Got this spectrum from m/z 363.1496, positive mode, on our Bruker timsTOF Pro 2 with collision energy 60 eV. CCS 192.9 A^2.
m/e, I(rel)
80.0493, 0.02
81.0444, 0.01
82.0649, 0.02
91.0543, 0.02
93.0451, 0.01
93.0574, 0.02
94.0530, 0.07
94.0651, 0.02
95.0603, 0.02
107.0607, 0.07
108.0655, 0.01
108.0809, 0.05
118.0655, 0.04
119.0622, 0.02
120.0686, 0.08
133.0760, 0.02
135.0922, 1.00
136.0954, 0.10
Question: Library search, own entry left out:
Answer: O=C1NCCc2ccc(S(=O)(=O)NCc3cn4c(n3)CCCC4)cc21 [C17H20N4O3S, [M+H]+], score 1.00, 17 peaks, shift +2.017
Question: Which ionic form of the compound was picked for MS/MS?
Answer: [M+H]+
Question: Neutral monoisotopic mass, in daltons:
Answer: 362.1413
Question: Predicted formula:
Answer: C17H22N4O3S
Question: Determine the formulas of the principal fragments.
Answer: 135.0922 C8H11N2+; 120.0686 C7H8N2+; 108.0809 C7H10N+; 107.0607 C6H7N2+; 94.0530 C5H6N2+
Question: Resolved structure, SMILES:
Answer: CNC(=O)c1ccc(S(=O)(=O)N(C)Cc2cn3c(n2)CCCC3)cc1
